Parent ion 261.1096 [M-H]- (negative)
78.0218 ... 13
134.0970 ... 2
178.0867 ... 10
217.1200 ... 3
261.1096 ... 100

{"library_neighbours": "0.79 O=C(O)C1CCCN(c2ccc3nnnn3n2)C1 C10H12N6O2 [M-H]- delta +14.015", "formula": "C11H14N6O2", "smiles": "O=C(O)CC1CCCN(c2ccc3nnnn3n2)C1", "instrument": "Orbitrap ID-X", "collision_energy": "NCE 20%"}
